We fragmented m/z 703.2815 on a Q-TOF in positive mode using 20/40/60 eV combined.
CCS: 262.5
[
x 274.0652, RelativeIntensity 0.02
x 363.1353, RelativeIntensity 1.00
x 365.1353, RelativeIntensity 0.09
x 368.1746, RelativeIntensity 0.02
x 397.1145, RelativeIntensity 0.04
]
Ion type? [2M+Na]+. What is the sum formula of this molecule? C16H24N2O4S.
